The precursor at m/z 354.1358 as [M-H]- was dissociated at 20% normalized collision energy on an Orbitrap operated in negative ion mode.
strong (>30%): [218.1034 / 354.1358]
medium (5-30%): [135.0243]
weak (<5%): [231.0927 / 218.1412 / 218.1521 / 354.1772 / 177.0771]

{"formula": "C18H18FN5O2", "smiles": "Cc1cc(NC(=O)Cc2ccc(F)cc2)n(-c2nc(=O)c(C)c(C)[nH]2)n1"}
